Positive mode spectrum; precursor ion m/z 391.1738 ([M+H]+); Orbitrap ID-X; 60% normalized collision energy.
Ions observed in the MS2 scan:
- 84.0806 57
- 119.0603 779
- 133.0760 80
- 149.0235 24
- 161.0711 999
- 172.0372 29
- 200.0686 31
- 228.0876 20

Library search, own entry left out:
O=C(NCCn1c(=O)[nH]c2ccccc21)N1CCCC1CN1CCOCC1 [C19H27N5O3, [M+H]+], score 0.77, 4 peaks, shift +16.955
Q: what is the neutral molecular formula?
C20H21F3N4O
What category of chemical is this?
Piperazines
Name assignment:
Flibanserin
Inferred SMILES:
O=c1[nH]c2ccccc2n1CCN1CCN(c2cccc(C(F)(F)F)c2)CC1
